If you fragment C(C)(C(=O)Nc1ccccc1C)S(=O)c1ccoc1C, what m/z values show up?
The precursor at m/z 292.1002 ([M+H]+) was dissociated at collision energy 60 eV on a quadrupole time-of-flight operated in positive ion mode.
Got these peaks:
S [>30%] | 106.066 [C7H8N+]
M [5-30%] | 77.039 [C6H5+]; 79.054 [C6H7+]; 91.055 [C7H7+]; 93.058 [C6H7N+]; 108.080 [C7H10N+]; 134.062
W [<5%] | 78.035; 103.056; 105.035 [C7H5O+]; 116.051 [C8H6N+]; 118.066 [C8H8N+]; 119.086; 127.055; 127.059; 134.101
